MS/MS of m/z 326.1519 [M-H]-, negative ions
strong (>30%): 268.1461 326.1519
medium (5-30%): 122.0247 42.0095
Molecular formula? C18H21N3O3
Major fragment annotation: 268.1461 C16H18N3O-; 122.0247 C6H4NO2-
Resolved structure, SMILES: Cc1ccc(OCC(=O)NCCCNC(=O)c2cccnc2)cc1
Which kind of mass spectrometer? Orbitrap ID-X
Which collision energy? 20% (normalized)
